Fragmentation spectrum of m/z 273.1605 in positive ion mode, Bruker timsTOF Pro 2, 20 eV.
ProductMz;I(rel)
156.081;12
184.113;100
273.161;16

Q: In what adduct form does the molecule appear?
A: [M+H]+
Q: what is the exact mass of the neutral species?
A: 272.1525
Q: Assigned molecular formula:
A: C16H20N2O2
Q: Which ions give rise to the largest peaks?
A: 184.113 C13H14N+; 156.081 C11H10N+
Q: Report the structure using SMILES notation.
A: O=C(O)CCN1CCCCC1c1cc2ccccc2[nH]1
